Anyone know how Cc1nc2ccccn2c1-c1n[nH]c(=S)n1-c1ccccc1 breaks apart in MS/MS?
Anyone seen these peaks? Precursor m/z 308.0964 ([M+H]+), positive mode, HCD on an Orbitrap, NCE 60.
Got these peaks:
BEGIN PEAKS
96.0442, 23
119.0602, 12 C7H7N2+
121.0105, 11
131.0602, 11 C8H7N2+
132.0680, 11 C8H8N2+
133.0759, 7 C8H9N2+
144.0681, 7
145.0758, 15
156.0554, 5
157.0633, 5
158.0711, 100
170.0712, 6
177.0480, 13
246.1025, 12
249.1133, 7
308.0963, 11 C16H14N5S+
END PEAKS
